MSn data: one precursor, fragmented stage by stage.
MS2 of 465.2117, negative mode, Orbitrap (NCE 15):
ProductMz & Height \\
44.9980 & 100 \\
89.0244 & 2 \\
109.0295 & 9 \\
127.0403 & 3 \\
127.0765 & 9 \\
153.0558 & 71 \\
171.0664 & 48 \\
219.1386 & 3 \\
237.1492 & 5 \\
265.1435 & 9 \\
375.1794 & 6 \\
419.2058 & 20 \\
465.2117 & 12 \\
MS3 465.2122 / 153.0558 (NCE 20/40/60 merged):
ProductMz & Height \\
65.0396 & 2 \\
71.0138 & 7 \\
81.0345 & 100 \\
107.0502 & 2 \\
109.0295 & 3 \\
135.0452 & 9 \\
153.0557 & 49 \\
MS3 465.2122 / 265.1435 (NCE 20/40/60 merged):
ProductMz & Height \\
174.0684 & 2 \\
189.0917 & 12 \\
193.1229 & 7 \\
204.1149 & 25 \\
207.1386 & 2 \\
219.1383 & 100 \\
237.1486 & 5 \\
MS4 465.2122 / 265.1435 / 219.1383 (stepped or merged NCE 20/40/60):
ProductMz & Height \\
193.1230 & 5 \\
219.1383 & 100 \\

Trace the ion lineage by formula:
C24H33O9-, minus C16H24O6 gives C8H9O3-
C24H33O9-, minus C9H12O5 gives C15H21O4-, minus CH2O2 gives C14H19O2-
adduct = [M+HCOO]-
formula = C23H32O7
smiles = CC(O)C(O)C=CC=CC(=O)OC1C=C2COC(=O)C2(O)C2(C)CCCC(C)(C)C12
name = threo-6'-Hydroxyustusolate C
main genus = Aspergillus
